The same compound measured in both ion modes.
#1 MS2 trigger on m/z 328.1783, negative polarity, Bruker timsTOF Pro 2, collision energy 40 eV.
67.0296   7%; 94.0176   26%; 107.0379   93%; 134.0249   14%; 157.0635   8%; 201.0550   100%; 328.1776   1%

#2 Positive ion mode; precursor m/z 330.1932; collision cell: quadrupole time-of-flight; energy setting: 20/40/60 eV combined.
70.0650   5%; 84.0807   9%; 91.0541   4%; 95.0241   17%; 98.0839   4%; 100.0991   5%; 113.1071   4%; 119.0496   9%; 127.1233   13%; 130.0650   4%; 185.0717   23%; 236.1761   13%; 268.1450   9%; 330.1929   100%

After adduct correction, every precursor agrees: 329.1856 from 328.1783 as [M-H]-; 329.1859 from 330.1932 as [M+H]+.
Empirical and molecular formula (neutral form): C17H23N5O2
Formula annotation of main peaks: from the [M+H]+ precursor, 236.1761 C13H22N3O+, 185.0717 C11H9N2O+, 127.1233 C7H15N2+, 119.0496 C8H7O+, 95.0241 C4H3N2O+
Proposed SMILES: CN1CCN(CCOc2ccc(NC(=O)c3cnc[nH]3)cc2)CC1
